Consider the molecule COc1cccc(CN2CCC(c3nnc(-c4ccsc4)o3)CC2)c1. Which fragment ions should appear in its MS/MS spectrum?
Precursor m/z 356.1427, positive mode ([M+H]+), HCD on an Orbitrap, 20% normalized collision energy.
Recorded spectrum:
major, over 30% | 356.143
moderate, 5 to 30% | 121.064
minor, up to 5% | 82.065,234.070
